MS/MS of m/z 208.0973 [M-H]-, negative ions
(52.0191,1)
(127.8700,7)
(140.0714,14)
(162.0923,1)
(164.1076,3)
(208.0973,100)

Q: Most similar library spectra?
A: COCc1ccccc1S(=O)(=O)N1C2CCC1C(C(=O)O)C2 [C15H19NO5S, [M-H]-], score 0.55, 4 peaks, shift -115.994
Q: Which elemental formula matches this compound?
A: C11H15NO3
Q: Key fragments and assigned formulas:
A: 164.1076 C10H14NO-; 140.0714 C7H10NO2-
Q: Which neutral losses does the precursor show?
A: CO2 (carbon dioxide) to 164.1076
Q: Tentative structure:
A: O=C(O)C1C2CCC(C2)N1C(=O)C1CC1
Q: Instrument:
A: Orbitrap ID-X, MSn scans merged into one pseudo-MS2
Q: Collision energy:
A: merged NCE 20/30/40/60
